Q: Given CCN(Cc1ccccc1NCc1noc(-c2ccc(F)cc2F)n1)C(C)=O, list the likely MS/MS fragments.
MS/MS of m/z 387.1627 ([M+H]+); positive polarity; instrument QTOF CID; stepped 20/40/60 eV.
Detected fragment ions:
│ m/z │ Int. │
│ 300.096 │ 0.70 │
│ 205.134 │ 0.08 │
│ 161.072 │ 0.02 │
│ 148.077 │ 0.05 │
│ 141.016 │ 1.00 │
│ 127.036 │ 0.02 │
│ 118.066 │ 0.98 │
│ 117.058 │ 0.08 │
│ 113.021 │ 0.11 │
│ 91.055 │ 0.38 │
CCS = 192.3
